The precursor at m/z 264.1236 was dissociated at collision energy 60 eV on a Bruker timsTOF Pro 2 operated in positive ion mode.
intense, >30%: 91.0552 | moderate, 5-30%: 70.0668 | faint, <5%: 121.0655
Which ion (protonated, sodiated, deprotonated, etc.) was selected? [M+H]+. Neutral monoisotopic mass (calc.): 263.1158. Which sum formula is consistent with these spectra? C14H17NO4. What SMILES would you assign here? C(=O)(Cc1ccccc1OC)N1CCCC1C(=O)O.
